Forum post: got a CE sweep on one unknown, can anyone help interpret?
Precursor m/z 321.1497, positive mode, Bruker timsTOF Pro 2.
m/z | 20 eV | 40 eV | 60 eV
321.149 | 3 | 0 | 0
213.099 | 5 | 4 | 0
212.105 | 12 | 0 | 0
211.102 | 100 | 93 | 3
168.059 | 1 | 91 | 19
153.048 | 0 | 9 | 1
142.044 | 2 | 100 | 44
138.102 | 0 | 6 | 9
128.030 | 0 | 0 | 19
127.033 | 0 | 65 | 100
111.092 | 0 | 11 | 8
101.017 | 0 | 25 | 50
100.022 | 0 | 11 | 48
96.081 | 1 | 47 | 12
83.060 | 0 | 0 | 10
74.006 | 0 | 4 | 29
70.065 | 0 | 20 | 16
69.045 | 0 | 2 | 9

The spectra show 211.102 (C9H15N4S+) as the strongest signal at low energy, with 127.033 (C5H7N2S+) taking its place at high energy.
adduct: [M+H]+
formula: C14H20N6OS
smiles: Cc1nsc(N2CCN(C(C)c3nc(C4CC4)no3)CC2)n1
